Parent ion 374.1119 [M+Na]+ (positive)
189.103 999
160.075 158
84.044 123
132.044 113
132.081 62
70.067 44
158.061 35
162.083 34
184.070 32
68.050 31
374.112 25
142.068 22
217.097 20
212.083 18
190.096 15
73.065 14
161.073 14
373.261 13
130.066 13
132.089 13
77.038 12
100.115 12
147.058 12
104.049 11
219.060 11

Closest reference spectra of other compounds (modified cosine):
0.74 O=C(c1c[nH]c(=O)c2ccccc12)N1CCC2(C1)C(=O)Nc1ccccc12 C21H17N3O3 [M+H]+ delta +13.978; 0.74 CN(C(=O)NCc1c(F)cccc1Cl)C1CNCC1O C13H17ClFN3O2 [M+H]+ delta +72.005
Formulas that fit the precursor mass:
C19H17N3O4 (+2.2 ppm), C13H25ClF3NO2S (-5.6 ppm), C12H14FN9O3 (+6.6 ppm); 76 CHNOPSFCl formulas within 10 ppm
Chemical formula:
C19H17N3O4
Formula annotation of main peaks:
189.103 C11H13N2O+; 160.075 C10H10NO+; 132.081 C9H10N+; 132.044 C8H6NO+; 84.044 C4H6NO+
Indicative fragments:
70.067 = pyrrolinium (proline/pyrrolidine immonium)
Functional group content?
amide; lactam; benzene ring; furan
Annotation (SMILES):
CN(C(=O)c1cc(-c2ccco2)on1)C1CCN(c2ccccc2)C1=O
Instrument:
Bruker timsTOF Pro 2
Which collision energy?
40 eV
CCS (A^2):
191.3
